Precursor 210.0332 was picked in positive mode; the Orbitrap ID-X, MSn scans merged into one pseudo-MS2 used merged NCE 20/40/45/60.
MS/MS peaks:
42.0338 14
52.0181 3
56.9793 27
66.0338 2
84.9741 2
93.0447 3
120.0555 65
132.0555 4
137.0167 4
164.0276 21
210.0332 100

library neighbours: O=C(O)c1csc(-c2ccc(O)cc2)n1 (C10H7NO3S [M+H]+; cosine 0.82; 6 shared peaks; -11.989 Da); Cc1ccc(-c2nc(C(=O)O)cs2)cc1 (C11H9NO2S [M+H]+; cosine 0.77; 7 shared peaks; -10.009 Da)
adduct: [M+H]+
formula: C8H7N3O2S
neutral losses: CH2O2 (formic acid (or H2O + CO)) to 164.0276
smiles: Cn1cc(-c2nc(C(=O)O)cs2)cn1
